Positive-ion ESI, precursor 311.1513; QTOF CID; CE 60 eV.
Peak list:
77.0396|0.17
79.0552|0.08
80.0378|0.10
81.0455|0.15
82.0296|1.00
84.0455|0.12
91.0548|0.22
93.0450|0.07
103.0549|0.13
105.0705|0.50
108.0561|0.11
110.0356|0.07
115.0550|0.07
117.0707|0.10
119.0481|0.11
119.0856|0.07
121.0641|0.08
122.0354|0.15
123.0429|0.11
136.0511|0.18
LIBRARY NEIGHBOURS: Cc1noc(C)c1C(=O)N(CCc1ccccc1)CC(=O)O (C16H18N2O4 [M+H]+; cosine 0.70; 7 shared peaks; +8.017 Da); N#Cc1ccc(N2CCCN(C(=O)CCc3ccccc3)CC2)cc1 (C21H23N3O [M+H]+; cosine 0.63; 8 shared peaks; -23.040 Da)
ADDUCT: [M+H]+
CANDIDATE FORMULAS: C14H19FN4O3 (-0.3 ppm), C17H18N4O2 (+3.4 ppm), C12H19ClN8 (+6.1 ppm); 32 CHNOPSFCl formulas within 10 ppm
FORMULA: C17H18N4O2
SMILES: Cc1cc(C(=O)Nc2cc(CCc3ccccc3C)n[nH]2)on1
